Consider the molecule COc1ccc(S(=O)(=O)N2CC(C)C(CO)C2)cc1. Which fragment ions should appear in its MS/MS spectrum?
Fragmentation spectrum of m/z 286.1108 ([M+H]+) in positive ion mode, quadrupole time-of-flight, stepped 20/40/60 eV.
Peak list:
ions = [(63.023, 2.2), (77.039, 68.1), (79.054, 4.6), (84.081, 2.6), (92.026, 46.9), (95.049, 5.9), (96.081, 8.2), (98.097, 12.9), (107.050, 45.1), (114.092, 17.1), (123.044, 28.0), (171.012, 100.0), (173.008, 6.9), (268.101, 15.0), (286.111, 49.7)]
CCS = 159.8
